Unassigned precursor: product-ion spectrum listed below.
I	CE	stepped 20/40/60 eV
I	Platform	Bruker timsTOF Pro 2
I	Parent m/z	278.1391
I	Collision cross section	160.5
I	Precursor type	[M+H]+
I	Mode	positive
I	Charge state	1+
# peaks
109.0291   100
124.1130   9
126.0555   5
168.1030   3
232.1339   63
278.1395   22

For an [M+H]+ ion, the uncharged species has mass 278.1391 - 1.0073 = 277.1318 Da.
Candidates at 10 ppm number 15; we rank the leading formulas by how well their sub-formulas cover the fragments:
C8H19N7O2S -1.0 ppm, 100%
C15H19NO4 +1.5 ppm, 100%
C9H20N5O3P +5.2 ppm, 100%
C8H16FN7O3 +7.1 ppm, 100%
Fragment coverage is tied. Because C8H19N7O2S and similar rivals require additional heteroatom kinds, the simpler C15H19NO4 is chosen (+1.5 ppm; RDBE 7).
Fragment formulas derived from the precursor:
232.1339 C14H18NO2+, loss of formic acid (or H2O + CO) (CH2O2)
168.1030 C9H14NO2+, loss of C6H6O2
126.0555 C6H8NO2+, loss of C9H12O2
124.1130 C8H14N+, loss of C7H6O4
109.0291 C6H5O2+, loss of C9H15NO2
The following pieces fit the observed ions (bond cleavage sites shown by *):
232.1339 *C1CC2CCCCC2N1C(=O)c1ccc(C)o1
168.1030 *N1C(C(=O)O)CC2CCCCC21
124.1130 *C1CC2CCCCC2N1*
109.0291 *C(=O)c1ccc(C)o1
Match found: C15H19NO4 / Cc1ccc(C(=O)N2C(C(=O)O)CC3CCCCC32)o1
